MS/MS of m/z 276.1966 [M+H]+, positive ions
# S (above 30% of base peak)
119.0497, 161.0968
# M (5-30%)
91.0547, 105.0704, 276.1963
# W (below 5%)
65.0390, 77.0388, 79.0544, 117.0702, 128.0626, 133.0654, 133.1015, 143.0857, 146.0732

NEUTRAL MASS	275.1885
FORMULA	C17H25NO2
SMILES	CC1(C)Cc2cccc(CNCC3(CCO)CC3)c2O1
INSTRUMENT	Bruker timsTOF Pro 2
COLLISION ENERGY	20/40/60 eV combined
CCS	166.4
